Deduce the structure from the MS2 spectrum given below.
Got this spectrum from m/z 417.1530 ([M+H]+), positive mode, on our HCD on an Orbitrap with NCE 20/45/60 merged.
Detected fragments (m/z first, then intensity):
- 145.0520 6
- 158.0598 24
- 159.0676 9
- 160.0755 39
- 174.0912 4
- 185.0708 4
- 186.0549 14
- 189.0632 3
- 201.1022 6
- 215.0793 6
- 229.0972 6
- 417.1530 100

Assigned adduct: [M+H]+. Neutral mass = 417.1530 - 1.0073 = 416.1457 Da.
Elemental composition C21H19F3N4O2 (-0.7 ppm, RDBE 13), picked from 86 formulas within 5 ppm.
Candidate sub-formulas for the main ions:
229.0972 C13H13N2O2+, loss of C8H7F3N2
215.0793 C10H10F3N2+, loss of C11H10N2O2
201.1022 C12H13N2O+, loss of C9H7F3N2O
189.0632 C8H8F3N2+, loss of C13H12N2O2
186.0549 C11H8NO2+, loss of C10H12F3N3
185.0708 C11H9N2O+, loss of C10H11F3N2O
160.0755 C10H10NO+, loss of C11H10F3N3O
158.0598 C10H8NO+, loss of C11H12F3N3O
Candidate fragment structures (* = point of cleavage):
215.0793 *CCN(CC*)c1ccc(C(F)(F)F)cn1
186.0549 *C(=O)c1ccnc2ccc(OC)cc12
160.0755 *c1ccnc2ccc(OC)cc12
158.0598 *c1ccnc2ccc(OC)cc12
Confirmed: c1c(OC)ccc2nccc(C(=O)N3CCN(c4ccc(C(F)(F)F)cn4)CC3)c12 (C21H19F3N4O2).
